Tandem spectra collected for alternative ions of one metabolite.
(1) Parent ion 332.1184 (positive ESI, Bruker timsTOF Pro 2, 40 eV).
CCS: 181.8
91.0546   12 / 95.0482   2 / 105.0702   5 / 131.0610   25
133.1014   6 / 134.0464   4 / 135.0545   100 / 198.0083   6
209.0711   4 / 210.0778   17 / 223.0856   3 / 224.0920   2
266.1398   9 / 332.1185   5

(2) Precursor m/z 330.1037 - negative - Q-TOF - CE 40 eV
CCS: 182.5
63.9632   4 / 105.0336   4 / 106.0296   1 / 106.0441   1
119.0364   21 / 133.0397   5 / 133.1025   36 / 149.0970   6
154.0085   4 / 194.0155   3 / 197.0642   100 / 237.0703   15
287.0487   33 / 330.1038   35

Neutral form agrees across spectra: 331.1111 from 332.1184 as [M+H]+, 331.1110 from 330.1037 as [M-H]-.
Predicted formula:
C15H17N5O2S
Annotated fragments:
from the [M-H]- precursor, 287.0487 C12H9N5O2S-, 197.0642 C10H13O2S-, 133.1025 C10H13-, 119.0364 C5H3N4-, 63.9632 O2S-
In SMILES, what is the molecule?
CC(C)Cc1ccc(S(=O)(=O)Nc2nc3ncccn3n2)cc1
Name:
4-(2-methylpropyl)-N-{[1,2,4]triazolo[1,5-a]pyrimidin-2-yl}benzene-1-sulfonamide
